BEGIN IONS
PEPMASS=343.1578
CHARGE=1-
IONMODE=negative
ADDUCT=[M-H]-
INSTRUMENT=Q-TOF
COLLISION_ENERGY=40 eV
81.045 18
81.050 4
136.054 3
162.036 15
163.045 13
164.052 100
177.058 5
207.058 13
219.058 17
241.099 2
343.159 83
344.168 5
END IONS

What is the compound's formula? C18H21FN4O2. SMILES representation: c1(F)cc2c(cc1C(=O)NCC(C)Cn1ccnc1C)CCC(=O)N2.
